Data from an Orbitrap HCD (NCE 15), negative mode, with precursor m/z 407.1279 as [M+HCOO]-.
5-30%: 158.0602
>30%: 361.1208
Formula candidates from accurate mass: C18H22N2O4S (-0.9 ppm), C16H16F2N6O2 (-1.6 ppm), C10H24ClFN6O3S (-1.7 ppm), C18H25ClF2OS (+3.9 ppm); 54 CHNOPSFCl formulas within 5 ppm. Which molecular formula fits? C18H22N2O4S. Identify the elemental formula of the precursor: C19H23N2O6S-. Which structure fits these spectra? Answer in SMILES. COC(=O)C(CCSC)NC(=O)Cn1cc(C(C)=O)c2ccccc21.
